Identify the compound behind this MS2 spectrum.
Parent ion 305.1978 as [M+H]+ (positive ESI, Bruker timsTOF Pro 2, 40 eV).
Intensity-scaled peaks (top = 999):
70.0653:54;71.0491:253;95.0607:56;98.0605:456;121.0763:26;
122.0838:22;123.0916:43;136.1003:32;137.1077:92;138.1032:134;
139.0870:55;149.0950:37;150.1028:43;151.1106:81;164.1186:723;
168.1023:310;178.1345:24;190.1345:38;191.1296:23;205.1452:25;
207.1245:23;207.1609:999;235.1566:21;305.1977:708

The [M+H]+ assignment implies a neutral mass of 305.1978 - 1.0073 = 304.1905 Da.
Only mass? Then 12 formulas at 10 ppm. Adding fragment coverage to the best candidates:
C9H24N10S -0.3 ppm, 46%
C13H25FN4O3 -1.8 ppm, 45%
C16H24N4O2 +2.0 ppm, 100%
C9H21FN10O +7.0 ppm, 91%
C11H22F2N8 -9.9 ppm, 66%
C16H24N4O2 is favoured by the fragmentation data (+2.0 ppm; RDBE 7).
Identify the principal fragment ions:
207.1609 C11H19N4+, loss of C5H6O2
168.1023 C9H14NO2+, loss of C7H11N3
164.1186 C9H14N3+, loss of C7H11NO2
98.0605 C5H8NO+, loss of C11H17N3O
71.0491 C4H7O+, loss of C12H18N4O
Each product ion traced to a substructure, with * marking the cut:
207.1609 *N1CCN(c2ccnc(C(C)C)n2)CC1
168.1023 *CCN(CC*)C(=O)C1CCCO1
71.0491 *C1CCCO1
Spectrum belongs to 4-[4-(oxolane-2-carbonyl)piperazin-1-yl]-2-(propan-2-yl)pyrimidine (C16H24N4O2); structure given as CC(C)c1nccc(N2CCN(C(=O)C3CCCO3)CC2)n1.
